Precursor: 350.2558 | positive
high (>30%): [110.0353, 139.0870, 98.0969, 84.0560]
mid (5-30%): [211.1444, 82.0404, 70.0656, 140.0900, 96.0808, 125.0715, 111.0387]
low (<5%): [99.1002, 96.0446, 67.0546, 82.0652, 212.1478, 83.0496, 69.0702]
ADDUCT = [M+H]+
FORMULA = C18H31N5O2
FRAGMENTS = 139.0870 C7H11N2O+; 110.0353 C4H4N3O+; 98.0969 C6H12N+
RDBE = 6
GROUPS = tertiary amine; urea; piperidine; pyrazole
NAME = 3-(1-tert-butyl-1H-pyrazol-5-yl)-1-{1-[(oxolan-3-yl)methyl]piperidin-4-yl}urea
SMILES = CC(C)(C)n1nccc1NC(=O)NC1CCN(CC2CCOC2)CC1
INSTRUMENT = Bruker timsTOF Pro 2
COLLISION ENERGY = 60 eV
CCS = 190.4
